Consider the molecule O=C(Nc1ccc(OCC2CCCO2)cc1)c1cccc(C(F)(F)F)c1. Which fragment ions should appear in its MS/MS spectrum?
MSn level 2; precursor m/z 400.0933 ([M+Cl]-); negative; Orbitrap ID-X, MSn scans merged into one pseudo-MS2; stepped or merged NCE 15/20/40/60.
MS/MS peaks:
++, 5 to 30%: 78.035,106.030
+++, over 30%: 134.025,279.051,364.117
